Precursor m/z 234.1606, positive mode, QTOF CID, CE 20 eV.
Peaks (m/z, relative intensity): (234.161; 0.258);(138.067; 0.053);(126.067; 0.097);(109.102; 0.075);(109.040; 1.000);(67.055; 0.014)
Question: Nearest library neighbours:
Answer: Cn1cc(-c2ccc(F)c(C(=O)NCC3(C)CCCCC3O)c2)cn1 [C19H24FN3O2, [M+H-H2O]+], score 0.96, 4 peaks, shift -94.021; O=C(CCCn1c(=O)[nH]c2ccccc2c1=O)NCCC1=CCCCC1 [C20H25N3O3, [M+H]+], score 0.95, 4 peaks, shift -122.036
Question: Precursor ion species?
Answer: [M+H-H2O]+
Question: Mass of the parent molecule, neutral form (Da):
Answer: 251.1634
Question: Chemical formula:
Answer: C13H21N3O2
Question: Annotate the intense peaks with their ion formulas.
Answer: 138.067 C6H8N3O+, 126.067 C5H8N3O+, 109.102 C8H13+, 109.040 C5H5N2O+
Question: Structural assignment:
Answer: Cn1cc(C(=O)NCC2(O)CCCCCC2)cn1
